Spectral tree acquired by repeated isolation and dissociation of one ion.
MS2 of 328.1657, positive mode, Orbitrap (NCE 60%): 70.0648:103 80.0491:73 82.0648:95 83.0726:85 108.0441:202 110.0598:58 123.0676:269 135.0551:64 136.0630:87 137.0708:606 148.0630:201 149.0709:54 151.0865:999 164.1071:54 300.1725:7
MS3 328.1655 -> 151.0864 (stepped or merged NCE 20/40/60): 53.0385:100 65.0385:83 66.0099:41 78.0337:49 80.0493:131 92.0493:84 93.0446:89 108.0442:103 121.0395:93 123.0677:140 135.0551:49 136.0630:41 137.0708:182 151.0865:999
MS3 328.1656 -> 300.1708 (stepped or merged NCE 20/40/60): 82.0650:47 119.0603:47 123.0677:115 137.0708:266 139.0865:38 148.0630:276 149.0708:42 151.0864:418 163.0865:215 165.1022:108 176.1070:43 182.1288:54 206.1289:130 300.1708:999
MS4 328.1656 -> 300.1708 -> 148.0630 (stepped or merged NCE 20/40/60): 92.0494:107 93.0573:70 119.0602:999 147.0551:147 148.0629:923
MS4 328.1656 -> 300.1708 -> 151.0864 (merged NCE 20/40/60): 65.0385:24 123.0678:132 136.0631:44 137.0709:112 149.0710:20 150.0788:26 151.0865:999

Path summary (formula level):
C18H22N3O3+ -(C10H11NO2)-> C8H11N2O+
C18H22N3O3+ -(CO)-> C17H22N3O2+ -(C9H14NO)-> C8H8N2O+
C18H22N3O3+ -(CO)-> C17H22N3O2+ -(C9H11NO)-> C8H11N2O+
Identify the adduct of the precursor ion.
[M+H]+
What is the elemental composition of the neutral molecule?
C18H21N3O3
Resolved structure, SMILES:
c1ccc(OCCN2CCN(c3ccnc(OC)c3)C(=O)C2)cc1
